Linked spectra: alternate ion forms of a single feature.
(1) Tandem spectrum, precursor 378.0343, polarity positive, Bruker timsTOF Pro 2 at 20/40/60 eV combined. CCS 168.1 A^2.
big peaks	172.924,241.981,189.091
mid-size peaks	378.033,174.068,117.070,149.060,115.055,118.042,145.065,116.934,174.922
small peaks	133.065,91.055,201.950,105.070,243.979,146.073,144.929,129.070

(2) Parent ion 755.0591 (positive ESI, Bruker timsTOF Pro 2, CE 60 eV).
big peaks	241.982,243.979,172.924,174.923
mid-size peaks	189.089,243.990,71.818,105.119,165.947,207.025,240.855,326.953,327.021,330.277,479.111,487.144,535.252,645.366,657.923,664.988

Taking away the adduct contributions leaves 377.0270 from 378.0343 as [M+H]+; 377.0259 from 755.0591 as [2M+H]+.
{"formula": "C17H16BrNO4", "fragments": "from the [2M+H]+ precursor, 241.982 C9H9BrNO2+; 189.089 C12H13O2+; 172.924 C5H2BrO2+", "smiles": "O=C(c1occc1Br)N1CCCC1c1cccc2c1OCCO2"}
